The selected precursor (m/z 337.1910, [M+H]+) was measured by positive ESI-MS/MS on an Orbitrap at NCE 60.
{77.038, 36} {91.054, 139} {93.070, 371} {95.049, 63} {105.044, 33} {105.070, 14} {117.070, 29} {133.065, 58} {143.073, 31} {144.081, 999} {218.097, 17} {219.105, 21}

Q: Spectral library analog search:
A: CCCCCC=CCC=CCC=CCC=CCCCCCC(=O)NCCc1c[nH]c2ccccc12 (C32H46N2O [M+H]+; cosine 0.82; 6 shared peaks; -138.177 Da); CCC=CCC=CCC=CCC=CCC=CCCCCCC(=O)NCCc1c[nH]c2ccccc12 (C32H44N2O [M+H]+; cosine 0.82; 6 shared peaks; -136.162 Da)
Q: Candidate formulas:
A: C21H24N2O2 (-0.2 ppm), C18H28ClF3 (+1.7 ppm), C14H24N8S (-2.2 ppm); 15 CHNOPSFCl formulas within 5 ppm
Q: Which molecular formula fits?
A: C21H24N2O2
Q: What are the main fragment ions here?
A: 144.081 C10H10N+; 143.073 C10H9N+; 93.070 C7H9+; 91.054 C7H7+; 77.038 C6H5+
Q: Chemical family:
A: Alkaloids and derivatives / Ibogan-type alkaloids
Q: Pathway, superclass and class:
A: Alkaloids; Tryptophan alkaloids; Iboga type
Q: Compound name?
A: Catharanthine
Q: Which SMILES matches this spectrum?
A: CCC1=CC2CN3CCc4c([nH]c5ccccc45)C(C(=O)OC)(C2)C13
Q: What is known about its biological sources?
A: Catharanthus roseus, Tabernaemontana divaricata and others
